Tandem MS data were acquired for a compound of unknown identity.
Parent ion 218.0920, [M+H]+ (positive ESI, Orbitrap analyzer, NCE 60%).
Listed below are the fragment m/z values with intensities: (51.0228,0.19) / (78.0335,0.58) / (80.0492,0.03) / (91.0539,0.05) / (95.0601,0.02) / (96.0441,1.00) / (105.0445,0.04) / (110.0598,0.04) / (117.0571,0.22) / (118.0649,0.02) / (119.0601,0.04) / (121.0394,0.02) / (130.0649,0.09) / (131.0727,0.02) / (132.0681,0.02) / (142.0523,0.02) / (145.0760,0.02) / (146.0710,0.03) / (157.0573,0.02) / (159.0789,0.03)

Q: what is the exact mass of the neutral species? 217.0851. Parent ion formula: C11H12N3O2+. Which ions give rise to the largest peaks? 105.0445 C6H5N2+; 78.0335 C5H4N+. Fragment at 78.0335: C5H4N+. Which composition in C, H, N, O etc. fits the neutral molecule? C11H11N3O2. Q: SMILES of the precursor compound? CCc1c(C(=O)O)cnn1-c1ccccn1.
